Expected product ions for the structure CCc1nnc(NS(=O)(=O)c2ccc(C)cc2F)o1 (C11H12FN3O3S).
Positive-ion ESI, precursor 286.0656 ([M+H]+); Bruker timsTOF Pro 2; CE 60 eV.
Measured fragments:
- + (up to 5%): 125.0406
- ++ (5 to 30%): 77.0400 / 89.0396 / 95.0300 / 97.0457
- +++ (over 30%): 83.0305 / 109.0458
CCS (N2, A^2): 158.3
